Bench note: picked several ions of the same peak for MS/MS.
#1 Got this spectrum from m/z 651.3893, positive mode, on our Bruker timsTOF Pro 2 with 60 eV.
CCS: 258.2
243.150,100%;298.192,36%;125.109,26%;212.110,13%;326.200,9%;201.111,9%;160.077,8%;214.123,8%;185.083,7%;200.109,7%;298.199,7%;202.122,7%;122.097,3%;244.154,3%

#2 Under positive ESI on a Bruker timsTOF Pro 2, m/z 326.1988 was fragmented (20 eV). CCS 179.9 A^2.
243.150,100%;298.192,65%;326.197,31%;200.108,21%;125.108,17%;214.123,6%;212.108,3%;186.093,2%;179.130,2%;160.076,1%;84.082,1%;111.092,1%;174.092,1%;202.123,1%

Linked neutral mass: 325.1910 from 651.3893 as [2M+H]+; 325.1915 from 326.1988 as [M+H]+
formula	C18H23N5O
fragments	from the [M+H]+ precursor, 243.150 C15H19N2O+; 214.123 C14H16NO+; 200.108 C13H14NO+
smiles	COc1ccc2[nH]cc(C3CCN(Cc4cnnn4C)CC3)c2c1
